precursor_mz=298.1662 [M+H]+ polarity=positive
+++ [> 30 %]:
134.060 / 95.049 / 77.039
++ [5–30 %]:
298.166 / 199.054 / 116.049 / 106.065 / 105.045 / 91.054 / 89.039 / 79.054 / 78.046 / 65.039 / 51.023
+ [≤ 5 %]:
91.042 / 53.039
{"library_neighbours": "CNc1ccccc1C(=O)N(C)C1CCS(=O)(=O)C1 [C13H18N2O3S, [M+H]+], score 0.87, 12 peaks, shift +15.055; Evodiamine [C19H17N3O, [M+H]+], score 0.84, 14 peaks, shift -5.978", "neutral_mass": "297.1590", "candidate_formulas": "C16H19N5O (-0.1 ppm), C12H24FNO6 (+0.5 ppm), C16H27NS2 (+1.5 ppm), C13H28FNOS2 (-2.4 ppm); 9 CHNOPSFCl formulas within 5 ppm", "formula": "C16H19N5O", "fragments": "134.060 C8H8NO+; 106.065 C7H8N+; 77.039 C6H5+", "rdbe": "10", "groups": "amide; aniline nitrogen; benzene ring; piperazine", "smiles": "c1cccc(C(=O)N2CCN(c3cnccn3)CC2)c1NC", "instrument": "Orbitrap ID-X, MSn scans merged into one pseudo-MS2", "collision_energy": "NCE 15/20/30/40/60 merged"}
